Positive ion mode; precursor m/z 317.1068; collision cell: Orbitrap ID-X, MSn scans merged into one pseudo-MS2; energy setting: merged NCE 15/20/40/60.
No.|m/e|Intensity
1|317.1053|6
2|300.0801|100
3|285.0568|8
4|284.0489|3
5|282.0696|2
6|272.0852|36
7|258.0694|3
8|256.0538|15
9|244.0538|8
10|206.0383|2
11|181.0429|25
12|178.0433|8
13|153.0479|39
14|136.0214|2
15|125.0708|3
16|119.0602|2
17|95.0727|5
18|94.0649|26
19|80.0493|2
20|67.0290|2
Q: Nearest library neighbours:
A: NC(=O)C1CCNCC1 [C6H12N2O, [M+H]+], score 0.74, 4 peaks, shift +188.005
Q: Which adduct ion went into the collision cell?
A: [M+H]+
Q: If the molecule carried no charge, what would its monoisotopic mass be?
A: 316.0994
Q: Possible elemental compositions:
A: C15H22ClO3P (0.0 ppm), C13H10F2N8 (-0.4 ppm), C15H16N4O2S (+0.4 ppm), C10H19F3N4S2 (-2.5 ppm), C12H14F2N4O4 (+3.8 ppm); 29 CHNOPSFCl formulas within 5 ppm
Q: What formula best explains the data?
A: C15H16N4O2S
Q: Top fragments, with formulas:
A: 300.0801 C15H14N3O2S+; 272.0852 C14H14N3OS+; 153.0479 C7H9N2S+
Q: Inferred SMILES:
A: o1c(C)c(C)c(C#N)c1NC(=O)CSc1nc(C)cc(C)n1
